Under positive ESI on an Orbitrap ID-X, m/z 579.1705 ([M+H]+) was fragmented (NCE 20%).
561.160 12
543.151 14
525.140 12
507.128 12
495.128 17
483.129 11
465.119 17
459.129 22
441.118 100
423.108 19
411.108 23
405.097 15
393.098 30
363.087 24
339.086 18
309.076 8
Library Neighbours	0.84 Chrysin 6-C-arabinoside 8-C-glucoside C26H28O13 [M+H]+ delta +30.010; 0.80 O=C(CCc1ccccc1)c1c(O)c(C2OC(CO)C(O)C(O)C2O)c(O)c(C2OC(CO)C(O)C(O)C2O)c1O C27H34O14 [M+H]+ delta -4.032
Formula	C27H30O14
Rdbe	13
Np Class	Shikimates and Phenylpropanoids > Flavonoids > Flavones
Smiles	O=c1cc(-c2ccccc2)oc2c(C3OC(CO)C(O)C(O)C3O)c(O)c(C3OC(CO)C(O)C(O)C3O)c(O)c12
Name	chrisin-6,8-C-glycoside
Reported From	Passiflora quadrangularis, Lychnophora ericoides
